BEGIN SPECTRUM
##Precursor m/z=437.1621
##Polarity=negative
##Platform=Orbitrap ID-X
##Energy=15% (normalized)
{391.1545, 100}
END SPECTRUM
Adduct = [M+HCOO]-
Formula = C25H20N4O
Neutral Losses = CH2O2 (formic acid from the adduct) to 391.1545
Class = Organoheterocyclic compounds > Quinolines and derivatives > Quinoline carboxamides
Smiles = O=C(NCCc1c[nH]c2ccccc12)c1cc(-c2ccncc2)nc2ccccc12
